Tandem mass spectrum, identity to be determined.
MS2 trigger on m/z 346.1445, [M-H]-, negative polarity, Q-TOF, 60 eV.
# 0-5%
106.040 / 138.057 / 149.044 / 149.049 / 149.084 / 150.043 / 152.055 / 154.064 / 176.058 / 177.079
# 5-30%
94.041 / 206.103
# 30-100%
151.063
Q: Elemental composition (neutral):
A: C17H22ClN5O
Q: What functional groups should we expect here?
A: amide; tertiary amine; benzene ring; piperidine; aryl chloride
Q: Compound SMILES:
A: CNC(=O)c1nc(C2CCN(C(C)c3ccccc3Cl)CC2)n[nH]1
